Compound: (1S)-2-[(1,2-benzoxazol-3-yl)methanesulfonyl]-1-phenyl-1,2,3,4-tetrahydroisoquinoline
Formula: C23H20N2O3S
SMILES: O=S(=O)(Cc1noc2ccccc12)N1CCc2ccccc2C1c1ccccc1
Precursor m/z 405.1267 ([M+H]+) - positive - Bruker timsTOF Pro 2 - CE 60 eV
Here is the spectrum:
191.0859 -> I=100
192.0933 -> I=86
178.0781 -> I=78
115.0548 -> I=53
91.0547 -> I=48
77.0392 -> I=45
208.1123 -> I=33
118.0657 -> I=30
Ion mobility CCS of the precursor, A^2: 189.3
